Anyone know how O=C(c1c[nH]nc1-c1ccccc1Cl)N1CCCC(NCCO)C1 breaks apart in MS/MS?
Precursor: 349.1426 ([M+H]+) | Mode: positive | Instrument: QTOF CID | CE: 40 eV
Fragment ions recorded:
ABUNDANT [over 30%]	205.017
LESS ABUNDANT [5 to 30%]	84.082, 178.006
LOW ABUNDANCE [up to 5%]	288.091
CCS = 177.2
